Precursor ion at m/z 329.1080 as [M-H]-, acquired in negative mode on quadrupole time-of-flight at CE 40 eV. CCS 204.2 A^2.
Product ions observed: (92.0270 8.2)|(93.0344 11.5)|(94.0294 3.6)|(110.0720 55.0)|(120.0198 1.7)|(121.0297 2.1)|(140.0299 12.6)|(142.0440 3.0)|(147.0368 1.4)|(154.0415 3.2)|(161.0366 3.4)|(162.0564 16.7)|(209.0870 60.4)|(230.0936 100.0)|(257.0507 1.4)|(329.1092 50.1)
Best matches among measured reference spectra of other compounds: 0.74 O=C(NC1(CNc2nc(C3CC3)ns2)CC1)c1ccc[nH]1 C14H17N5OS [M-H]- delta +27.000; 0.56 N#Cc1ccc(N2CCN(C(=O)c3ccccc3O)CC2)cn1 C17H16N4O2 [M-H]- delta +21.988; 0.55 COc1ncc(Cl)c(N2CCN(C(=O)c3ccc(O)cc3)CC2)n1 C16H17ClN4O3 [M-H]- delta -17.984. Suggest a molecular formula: C16H18N4O2S. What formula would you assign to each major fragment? 209.0870 C9H13N4S-, 162.0564 C9H8NO2-, 140.0299 C5H6N3S-. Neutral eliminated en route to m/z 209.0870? C7H4O2. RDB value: 10. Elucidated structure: O=C(c1ccc(O)cc1)N1CCN(c2nnc(C3CC3)s2)CC1.
